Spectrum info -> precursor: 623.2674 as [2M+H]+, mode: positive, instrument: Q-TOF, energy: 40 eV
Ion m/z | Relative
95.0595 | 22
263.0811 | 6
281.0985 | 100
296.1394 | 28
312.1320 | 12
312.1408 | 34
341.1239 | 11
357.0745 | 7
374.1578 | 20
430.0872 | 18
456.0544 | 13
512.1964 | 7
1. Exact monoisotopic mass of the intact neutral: 311.1304
2. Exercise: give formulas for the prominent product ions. 95.0595 C5H7N2+
3. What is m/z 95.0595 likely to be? C5H7N2+
4. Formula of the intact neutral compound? C14H21N3O3S
5. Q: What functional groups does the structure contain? amide; primary amine; sulfonamide; benzene ring; pyrrolidine
6. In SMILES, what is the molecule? C(C(=O)N1CC(CN)C(c2ccccc2)C1)S(=O)(=O)NC
